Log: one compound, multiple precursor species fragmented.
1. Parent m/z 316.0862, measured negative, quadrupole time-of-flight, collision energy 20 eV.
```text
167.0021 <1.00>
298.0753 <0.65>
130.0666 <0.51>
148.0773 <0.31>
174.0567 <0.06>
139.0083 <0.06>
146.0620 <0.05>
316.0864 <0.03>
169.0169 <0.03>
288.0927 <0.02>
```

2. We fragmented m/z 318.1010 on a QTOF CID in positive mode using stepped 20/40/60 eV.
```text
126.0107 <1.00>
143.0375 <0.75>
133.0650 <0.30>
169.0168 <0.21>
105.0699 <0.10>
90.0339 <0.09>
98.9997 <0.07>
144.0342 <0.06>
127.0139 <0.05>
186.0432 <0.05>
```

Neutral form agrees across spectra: 317.0935 from 316.0862 as [M-H]-, 317.0937 from 318.1010 as [M+H]+.
formula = C16H16ClN3O2
fragments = from the [M+H]+ precursor, 169.0168 C7H6ClN2O+; 143.0375 C6H8ClN2+; 133.0650 C9H9O+; 126.0107 C6H5ClN+; 105.0699 C8H9+
smiles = O=C(NCc1ccc(Cl)cn1)NC1c2ccccc2CC1O
